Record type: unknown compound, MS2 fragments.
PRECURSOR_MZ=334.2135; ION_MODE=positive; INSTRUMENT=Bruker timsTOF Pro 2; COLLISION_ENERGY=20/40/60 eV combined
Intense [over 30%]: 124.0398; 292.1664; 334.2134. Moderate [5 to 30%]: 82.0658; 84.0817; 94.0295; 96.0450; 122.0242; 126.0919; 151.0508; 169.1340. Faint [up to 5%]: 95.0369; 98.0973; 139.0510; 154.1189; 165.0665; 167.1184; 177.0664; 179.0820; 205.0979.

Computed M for [M+H]+: 334.2135 - 1.0073 = 333.2062
Against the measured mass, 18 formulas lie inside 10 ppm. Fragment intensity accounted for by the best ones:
C11H27N9OS +0.9 ppm, 59%
C18H27N3O3 +2.9 ppm, 96%
C13H28ClN7O +5.5 ppm, 85%
C12H28N7O2P +6.0 ppm, 77%
Best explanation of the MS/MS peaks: C18H27N3O3 (+2.9 ppm, RDBE 7).
Fragment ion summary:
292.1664 C15H22N3O3+, loss of propene (C3H6)
169.1340 C9H17N2O+, loss of C9H11NO2
151.0508 C7H7N2O2+, loss of C11H21NO
126.0919 C7H12NO+, loss of C11H16N2O2
124.0398 C6H6NO2+, loss of C12H22N2O
122.0242 C6H4NO2+, loss of C12H24N2O
96.0450 C5H6NO+, loss of C13H22N2O2
94.0295 C5H4NO+, loss of C13H24N2O2
84.0817 C5H10N+, loss of C13H18N2O3
The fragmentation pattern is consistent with c1ncc(OC(C)C)cc1C(=O)N1CCC(N2CCOCC2)C1C, formula C18H27N3O3.
